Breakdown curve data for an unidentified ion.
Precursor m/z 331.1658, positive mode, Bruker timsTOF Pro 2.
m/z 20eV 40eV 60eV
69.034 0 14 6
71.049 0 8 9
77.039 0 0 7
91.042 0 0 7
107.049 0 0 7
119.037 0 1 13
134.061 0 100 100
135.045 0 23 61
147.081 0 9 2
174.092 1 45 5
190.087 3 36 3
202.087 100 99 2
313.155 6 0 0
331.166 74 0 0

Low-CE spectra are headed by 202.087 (C12H12NO2+); high-CE spectra are headed by 134.061 (C8H8NO+).
Question: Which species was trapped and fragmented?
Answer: [M+H]+
Question: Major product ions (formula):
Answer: 202.087 C12H12NO2+; 190.087 C11H12NO2+; 174.092 C11H12NO+; 134.061 C8H8NO+; 69.034 C4H5O+
Question: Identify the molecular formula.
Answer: C18H22N2O4
Question: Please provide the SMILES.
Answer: COc1ccc(-c2nc(CCNC(=O)CC3CCCO3)co2)cc1
